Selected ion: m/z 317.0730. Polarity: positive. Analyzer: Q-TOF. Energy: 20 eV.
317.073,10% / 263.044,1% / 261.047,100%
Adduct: [M+H]+
Formula: C13H17ClN2O3S
Precursor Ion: C13H18ClN2O3S+
Fragments: 261.047 C10H14ClN2O2S+
Groups: amide, sulfonamide, benzene ring, piperazine, aryl chloride
Smiles: c1cc(Cl)cc(S(=O)(=O)N2CCN(C(=O)CC)CC2)c1
